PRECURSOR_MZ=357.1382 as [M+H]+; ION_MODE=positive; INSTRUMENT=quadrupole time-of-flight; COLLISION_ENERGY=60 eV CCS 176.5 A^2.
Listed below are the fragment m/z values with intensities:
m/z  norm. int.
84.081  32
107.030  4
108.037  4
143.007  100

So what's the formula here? C17H22ClFN2O3. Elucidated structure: CCN(CC(=O)O)C1CCN(C(=O)Cc2ccc(F)cc2Cl)CC1.
